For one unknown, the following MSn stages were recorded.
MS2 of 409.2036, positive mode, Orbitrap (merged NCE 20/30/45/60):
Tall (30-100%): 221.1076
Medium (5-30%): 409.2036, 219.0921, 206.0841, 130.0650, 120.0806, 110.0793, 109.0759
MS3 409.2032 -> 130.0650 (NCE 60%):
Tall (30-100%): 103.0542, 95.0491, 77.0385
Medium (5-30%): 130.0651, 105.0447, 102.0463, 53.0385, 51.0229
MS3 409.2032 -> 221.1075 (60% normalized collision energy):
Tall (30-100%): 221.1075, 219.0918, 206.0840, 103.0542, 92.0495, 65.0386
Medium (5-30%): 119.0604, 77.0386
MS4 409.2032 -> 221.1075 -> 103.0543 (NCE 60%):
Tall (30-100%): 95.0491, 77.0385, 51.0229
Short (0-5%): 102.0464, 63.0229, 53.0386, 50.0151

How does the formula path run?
C26H25N4O+ -(C17H17N3O)-> C9H8N+
C26H25N4O+ -(C11H12N2O)-> C15H13N2+ -(C7H6N2)-> C8H7+
So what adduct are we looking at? [M+H]+. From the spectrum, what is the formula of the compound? C26H24N4O. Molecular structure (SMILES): O=C(CCn1ccc2ccccc21)NC(Cc1ccccc1)c1nc2ccccc2[nH]1.
